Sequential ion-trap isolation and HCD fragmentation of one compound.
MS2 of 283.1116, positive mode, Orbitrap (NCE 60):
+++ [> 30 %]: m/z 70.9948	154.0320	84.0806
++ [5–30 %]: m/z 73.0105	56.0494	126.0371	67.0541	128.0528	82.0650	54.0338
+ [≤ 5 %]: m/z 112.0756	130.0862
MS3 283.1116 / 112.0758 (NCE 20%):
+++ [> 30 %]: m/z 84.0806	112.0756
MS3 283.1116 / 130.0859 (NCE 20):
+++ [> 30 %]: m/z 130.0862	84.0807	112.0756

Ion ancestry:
C13H19N2O3S+, minus C7H9NO2S gives C6H10NO+
C13H19N2O3S+, minus C7H7NOS gives C6H12NO2+
{"adduct": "[M+H]+", "formula": "C13H18N2O3S", "smiles": "CCc1nc(C)c(C(=O)N2CCC(C)(C(=O)O)C2)s1"}
